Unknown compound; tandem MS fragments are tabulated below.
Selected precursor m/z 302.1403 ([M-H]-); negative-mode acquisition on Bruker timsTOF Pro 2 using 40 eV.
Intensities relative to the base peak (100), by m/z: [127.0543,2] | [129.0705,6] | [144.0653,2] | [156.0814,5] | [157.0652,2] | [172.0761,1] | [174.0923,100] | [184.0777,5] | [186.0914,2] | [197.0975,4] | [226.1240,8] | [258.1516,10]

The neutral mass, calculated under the [M-H]- assumption, is 302.1403 + 1.0073 = 303.1476 Da.
Q: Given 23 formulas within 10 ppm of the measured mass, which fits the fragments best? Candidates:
C10H21N7O2S -0.6 ppm, 97%
C8H23FN5O4P +1.3 ppm, 97%
C17H21NO4 +1.7 ppm, 100%
C11H22N5O3P +5.1 ppm, 97%
C10H18FN7O3 +6.8 ppm, 99%
Given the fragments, C17H21NO4 is the most plausible formula (+1.7 ppm; RDBE 8).
What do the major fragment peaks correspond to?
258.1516 C16H20NO2-, loss of carbon dioxide (CO2)
226.1240 C15H16NO-, loss of C2H4O3
184.0777 C12H10NO-, loss of C5H10O3
174.0923 C11H12NO-, loss of C6H8O3
129.0705 C10H9-, loss of C7H11NO4
Assign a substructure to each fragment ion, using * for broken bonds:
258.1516 *C1(OC)CCN(C(=O)C2CCc3ccccc3C2)C1
226.1240 *C1(*)CCN(C(=O)C2CCc3ccccc3C2)C1
174.0923 *N(*)C(=O)C1CCc2ccccc2C1
129.0705 *C1CCc2ccccc2C1
Candidate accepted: COC1(C(=O)O)CCN(C(=O)C2CCc3ccccc3C2)C1, C17H21NO4.
